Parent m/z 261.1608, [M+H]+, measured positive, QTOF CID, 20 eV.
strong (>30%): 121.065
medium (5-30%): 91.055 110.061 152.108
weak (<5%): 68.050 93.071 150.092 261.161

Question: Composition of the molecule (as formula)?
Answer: C15H20N2O2
Question: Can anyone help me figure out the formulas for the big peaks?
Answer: 121.065 C8H9O+; 110.061 C6H8NO+; 91.055 C7H7+
Question: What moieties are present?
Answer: methoxy; tertiary amine; benzene ring
Question: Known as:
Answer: [(3,5-dimethyl-1,2-oxazol-4-yl)methyl][(2-methoxyphenyl)methyl]methylamine
Question: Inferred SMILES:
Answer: COc1ccccc1CN(C)Cc1c(C)noc1C
